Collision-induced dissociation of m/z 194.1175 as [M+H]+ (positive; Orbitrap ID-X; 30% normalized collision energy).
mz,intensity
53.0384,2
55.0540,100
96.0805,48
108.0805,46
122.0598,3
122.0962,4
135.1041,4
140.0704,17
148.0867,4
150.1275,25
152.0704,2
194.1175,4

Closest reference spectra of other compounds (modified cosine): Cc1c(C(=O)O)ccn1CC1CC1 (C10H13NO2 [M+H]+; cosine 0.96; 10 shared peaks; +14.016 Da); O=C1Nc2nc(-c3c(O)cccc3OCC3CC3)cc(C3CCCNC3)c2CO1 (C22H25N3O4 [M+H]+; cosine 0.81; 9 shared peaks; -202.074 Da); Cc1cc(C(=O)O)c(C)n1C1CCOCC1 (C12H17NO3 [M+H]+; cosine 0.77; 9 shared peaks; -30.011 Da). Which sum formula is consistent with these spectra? C11H15NO2. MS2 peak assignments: 150.1275 C10H16N+; 140.0704 C7H10NO2+; 108.0805 C7H10N+; 96.0805 C6H10N+; 55.0540 C4H7+. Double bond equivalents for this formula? 5. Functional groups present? carboxylic acid. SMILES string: Cc1cc(C(=O)O)c(C)n1CC1CC1.
